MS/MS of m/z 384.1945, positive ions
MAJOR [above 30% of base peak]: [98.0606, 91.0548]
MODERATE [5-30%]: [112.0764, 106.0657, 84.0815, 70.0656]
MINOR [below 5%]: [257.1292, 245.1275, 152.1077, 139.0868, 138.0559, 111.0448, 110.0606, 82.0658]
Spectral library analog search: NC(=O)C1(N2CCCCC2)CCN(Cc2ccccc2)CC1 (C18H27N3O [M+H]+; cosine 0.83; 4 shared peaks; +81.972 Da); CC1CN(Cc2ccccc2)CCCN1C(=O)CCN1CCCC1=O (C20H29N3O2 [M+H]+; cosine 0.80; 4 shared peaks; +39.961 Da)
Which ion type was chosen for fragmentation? [M+H]+
What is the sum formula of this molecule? C21H25N3O4
Are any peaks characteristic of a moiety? 91.0548 = benzyl/tropylium; 84.0815 = tetrahydropyridinium (piperidine type); 70.0656 = pyrrolinium (proline/pyrrolidine immonium)
Resolved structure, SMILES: CC(=O)N1CCC(C(=O)N2CCCC3C(=O)N(Cc4ccccc4)C(=O)C32)C1
Which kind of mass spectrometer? Bruker timsTOF Pro 2
CE: 60 eV
Collision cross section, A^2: 188.1
